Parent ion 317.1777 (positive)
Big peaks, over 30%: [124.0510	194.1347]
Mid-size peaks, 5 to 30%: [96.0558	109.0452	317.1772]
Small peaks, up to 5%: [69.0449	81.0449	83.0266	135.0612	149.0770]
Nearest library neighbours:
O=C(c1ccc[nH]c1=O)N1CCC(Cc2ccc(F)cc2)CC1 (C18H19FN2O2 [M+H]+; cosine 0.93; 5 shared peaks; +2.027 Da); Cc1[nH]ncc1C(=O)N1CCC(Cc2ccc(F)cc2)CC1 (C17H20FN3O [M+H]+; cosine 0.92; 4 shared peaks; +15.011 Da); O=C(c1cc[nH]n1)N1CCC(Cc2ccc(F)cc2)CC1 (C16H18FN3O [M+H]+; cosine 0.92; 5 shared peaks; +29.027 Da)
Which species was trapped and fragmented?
[M+H]+
Chemical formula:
C17H21FN4O
Report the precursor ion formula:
C17H22FN4O+
Identity:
4-[(3-fluorophenyl)methyl]-N-(1-methyl-1H-pyrazol-5-yl)piperidine-1-carboxamide
Structural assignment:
Cn1nccc1NC(=O)N1CCC(Cc2cccc(F)c2)CC1
Instrument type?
Bruker timsTOF Pro 2
Collision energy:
20/40/60 eV combined
Collision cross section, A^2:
184.8
